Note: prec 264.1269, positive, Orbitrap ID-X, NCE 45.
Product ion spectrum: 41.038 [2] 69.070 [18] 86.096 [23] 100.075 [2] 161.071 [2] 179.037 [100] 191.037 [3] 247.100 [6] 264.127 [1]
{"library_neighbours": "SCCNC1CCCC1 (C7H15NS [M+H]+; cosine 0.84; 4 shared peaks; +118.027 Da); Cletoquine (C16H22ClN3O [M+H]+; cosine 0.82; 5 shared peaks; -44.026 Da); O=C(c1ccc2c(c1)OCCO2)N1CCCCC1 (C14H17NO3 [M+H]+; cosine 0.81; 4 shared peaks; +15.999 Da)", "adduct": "[M+H]+", "neutral_mass": "263.1189", "formula": "C14H18ClN3", "fragments": "247.100 C14H16ClN2+, 191.037 C10H8ClN2+, 179.037 C9H8ClN2+, 86.096 C5H12N+, 69.070 C5H9+", "neutral_losses": "H3N (ammonia) to 247.100", "smiles": "CC(CCCN)Nc1ccnc2cc(Cl)ccc12", "name": "Didesethyl Chloroquine"}
